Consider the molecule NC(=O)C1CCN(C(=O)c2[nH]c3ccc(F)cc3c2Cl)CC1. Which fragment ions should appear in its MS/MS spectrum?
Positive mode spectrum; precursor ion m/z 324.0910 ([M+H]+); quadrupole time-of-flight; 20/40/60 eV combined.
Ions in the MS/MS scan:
strong (>30%): 195.997 [C9H4ClFNO+] 129.103 [C6H13N2O+] 112.076 [C6H10NO+] 84.081 [C5H10N+]
medium (5-30%): 324.092 [C15H16ClFN3O2+] 307.064 [C15H13ClFN2O2+] 279.070 [C14H13ClFN2O+] 168.002 [C8H4ClFN+] 155.082 [C7H11N2O2+] 140.991 94.065 [C6H8N+]
CCS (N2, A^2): 170.0
